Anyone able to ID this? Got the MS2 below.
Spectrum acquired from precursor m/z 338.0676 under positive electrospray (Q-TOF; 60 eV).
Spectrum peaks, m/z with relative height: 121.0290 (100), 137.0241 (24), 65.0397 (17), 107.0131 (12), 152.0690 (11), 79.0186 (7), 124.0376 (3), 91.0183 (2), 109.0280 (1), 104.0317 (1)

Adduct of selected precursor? [M+H]+
Annotate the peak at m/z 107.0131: C6H3O2+
Provide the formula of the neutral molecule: C13H14F3NO4S
Predicted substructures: sulfonamide, benzene ring, piperidine, trifluoromethyl
Q: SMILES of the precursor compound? O=S(=O)(c1ccc2c(c1)OCO2)N1CCCC(C(F)(F)F)C1
